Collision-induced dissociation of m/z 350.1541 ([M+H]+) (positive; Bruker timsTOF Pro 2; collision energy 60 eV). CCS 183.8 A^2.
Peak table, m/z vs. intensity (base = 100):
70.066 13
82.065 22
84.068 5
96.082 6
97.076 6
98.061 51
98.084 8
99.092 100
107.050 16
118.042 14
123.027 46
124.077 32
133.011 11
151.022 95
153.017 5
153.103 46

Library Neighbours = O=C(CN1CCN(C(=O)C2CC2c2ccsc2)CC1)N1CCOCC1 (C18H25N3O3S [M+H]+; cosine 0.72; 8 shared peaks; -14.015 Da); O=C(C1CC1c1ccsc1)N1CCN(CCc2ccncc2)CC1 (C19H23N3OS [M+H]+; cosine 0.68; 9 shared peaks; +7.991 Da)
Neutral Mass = 349.1460
Formula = C17H23N3O3S
Fragments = 151.022 C8H7OS+, 99.092 C5H11N2+, 98.061 C5H8NO+
Name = 2-[4-(2,3-dihydro-1,4-benzoxathiine-2-carbonyl)piperazin-1-yl]-N,N-dimethylacetamide
Smiles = CN(C)C(=O)CN1CCN(C(=O)C2CSc3ccccc3O2)CC1
